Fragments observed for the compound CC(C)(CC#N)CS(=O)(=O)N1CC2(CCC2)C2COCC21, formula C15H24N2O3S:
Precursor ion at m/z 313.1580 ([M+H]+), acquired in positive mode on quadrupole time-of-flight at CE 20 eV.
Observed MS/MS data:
{"data": {"313.1590": 100,"95.0861": 29,"154.1234": 23,"200.0748": 21,"201.0708": 12,"152.1082": 10,"249.1969": 10,"96.0817": 7,"153.1157": 6,"137.1019": 5,"219.0816": 5,"93.0703": 3}}
Collision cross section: 165.9
